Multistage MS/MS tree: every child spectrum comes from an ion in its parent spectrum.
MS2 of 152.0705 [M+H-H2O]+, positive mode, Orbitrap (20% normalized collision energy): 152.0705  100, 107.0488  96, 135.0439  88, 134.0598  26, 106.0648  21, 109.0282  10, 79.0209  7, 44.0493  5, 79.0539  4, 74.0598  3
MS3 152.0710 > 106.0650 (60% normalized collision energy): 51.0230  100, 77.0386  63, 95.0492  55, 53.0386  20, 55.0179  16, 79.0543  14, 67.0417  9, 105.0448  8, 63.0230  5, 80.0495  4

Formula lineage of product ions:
C8H10NO2+ -(CH2O2)-> C7H8N+
1. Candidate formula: C8H11NO3
2. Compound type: Benzenediols
3. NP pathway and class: Alkaloids / Tyrosine alkaloids
4. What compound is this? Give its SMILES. NCC(O)c1ccc(O)c(O)c1
5. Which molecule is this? norepinephrine
